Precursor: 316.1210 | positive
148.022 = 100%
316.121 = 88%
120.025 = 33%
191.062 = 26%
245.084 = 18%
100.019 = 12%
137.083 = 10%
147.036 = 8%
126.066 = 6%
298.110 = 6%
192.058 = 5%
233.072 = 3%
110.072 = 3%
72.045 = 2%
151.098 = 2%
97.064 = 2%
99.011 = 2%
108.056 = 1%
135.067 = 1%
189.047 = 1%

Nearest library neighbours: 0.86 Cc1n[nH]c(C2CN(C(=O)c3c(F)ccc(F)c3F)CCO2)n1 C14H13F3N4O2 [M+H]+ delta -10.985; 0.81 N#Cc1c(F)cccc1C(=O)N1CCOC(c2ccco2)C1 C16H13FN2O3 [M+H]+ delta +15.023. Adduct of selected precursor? [M+H]+. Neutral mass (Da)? 315.1132. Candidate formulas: C10H17F4N5S (-1.1 ppm), C15H14FN5O2 (+1.8 ppm), C12H15F2N5O3 (-1.8 ppm), C13H13F4N5 (+9.6 ppm); 43 CHNOPSFCl formulas within 10 ppm. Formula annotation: C15H14FN5O2. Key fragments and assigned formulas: 245.084 C12H10FN4O+, 191.062 C10H8FN2O+, 120.025 C7H3FN+. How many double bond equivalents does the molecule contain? 11. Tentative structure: Cc1n[nH]c(C2CN(C(=O)c3cccc(F)c3C#N)CCO2)n1. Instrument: Bruker timsTOF Pro 2. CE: 20/40/60 eV combined. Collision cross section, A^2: 165.0.
